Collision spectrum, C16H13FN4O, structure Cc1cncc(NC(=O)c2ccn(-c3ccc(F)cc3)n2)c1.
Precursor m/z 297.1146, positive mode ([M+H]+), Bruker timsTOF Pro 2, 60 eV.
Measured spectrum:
80.0506:12
92.0501:7
95.0297:17 <C6H4F+>
107.0300:8
107.0613:10
109.0455:21 <C7H6F+>
119.0250:11 <C6H3N2O+>
134.0414:24
135.0557:100 <C7H7N2O+>
160.0439:9 <C9H5FN2+>
163.0676:5 <C9H8FN2+>
189.0467:7 <C10H6FN2O+>
